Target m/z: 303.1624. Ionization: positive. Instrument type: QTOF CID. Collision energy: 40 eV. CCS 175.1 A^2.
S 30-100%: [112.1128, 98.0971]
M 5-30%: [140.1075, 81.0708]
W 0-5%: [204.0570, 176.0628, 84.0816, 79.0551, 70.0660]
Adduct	[M+H]+
Candidate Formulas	C15H26O4S (-0.2 ppm), C13H20F2N4O2 (-1.0 ppm), C16H19FN4O (+2.8 ppm), C10H21F3N4O3 (-4.8 ppm), C13H23FN4OS (-8.4 ppm); 22 CHNOPSFCl formulas within 10 ppm
Formula	C16H19FN4O
Fragments	140.1075 C8H14NO+; 112.1128 C7H14N+; 98.0971 C6H12N+; 81.0708 C6H9+; 70.0660 C4H8N+
Smiles	CC1CCCCN1C(=O)Cn1cc(-c2ccccc2F)nn1
